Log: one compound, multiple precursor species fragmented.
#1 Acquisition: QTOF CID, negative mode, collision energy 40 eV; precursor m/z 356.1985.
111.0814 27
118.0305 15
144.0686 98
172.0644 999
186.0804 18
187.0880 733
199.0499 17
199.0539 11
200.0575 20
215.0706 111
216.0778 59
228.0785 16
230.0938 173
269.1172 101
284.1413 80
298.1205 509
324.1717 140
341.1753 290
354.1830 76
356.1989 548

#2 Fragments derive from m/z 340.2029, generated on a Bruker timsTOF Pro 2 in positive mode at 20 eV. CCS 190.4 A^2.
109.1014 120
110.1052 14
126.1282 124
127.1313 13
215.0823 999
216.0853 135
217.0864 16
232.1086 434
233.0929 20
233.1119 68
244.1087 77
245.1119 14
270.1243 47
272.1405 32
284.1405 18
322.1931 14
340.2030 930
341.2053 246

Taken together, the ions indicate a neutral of 357.2058 from 356.1985 as [M-H]-; 357.2062 from 340.2029 as [M+H-H2O]+.
Q: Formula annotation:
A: C20H27N3O3
Q: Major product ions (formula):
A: from the [M+H-H2O]+ precursor, 244.1087 C13H14N3O2+, 232.1086 C12H14N3O2+, 215.0823 C12H11N2O2+, 126.1282 C8H16N+, 109.1014 C8H13+
Q: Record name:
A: N-{[1-(1-hydroxy-2-methylpropyl)cyclopropyl]methyl}-2-(3-methoxyphenyl)-5-methyl-1H-imidazole-4-carboxamide
Q: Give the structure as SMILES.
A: COc1cccc(-c2nc(C(=O)NCC3(C(O)C(C)C)CC3)c(C)[nH]2)c1
